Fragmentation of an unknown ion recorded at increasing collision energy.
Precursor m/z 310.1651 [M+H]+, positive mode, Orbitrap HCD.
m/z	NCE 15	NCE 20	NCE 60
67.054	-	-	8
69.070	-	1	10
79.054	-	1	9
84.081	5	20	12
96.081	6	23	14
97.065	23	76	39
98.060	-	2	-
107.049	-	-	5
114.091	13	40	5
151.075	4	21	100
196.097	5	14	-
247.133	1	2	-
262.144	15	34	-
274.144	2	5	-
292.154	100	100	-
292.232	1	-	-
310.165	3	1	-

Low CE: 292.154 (C16H22NO4+) most intense. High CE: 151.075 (C9H11O2+) most intense.
Q: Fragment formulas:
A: 292.154 C16H22NO4+; 262.144 C15H20NO3+; 196.097 C10H14NO3+; 151.075 C9H11O2+; 114.091 C6H12NO+; 97.065 C6H9O+; 96.081 C6H10N+; 84.081 C5H10N+
Q: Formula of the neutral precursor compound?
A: C16H23NO5
Q: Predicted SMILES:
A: c1(CC(=O)NCC2(O)CCOCC2)ccc(OC)c(OC)c1
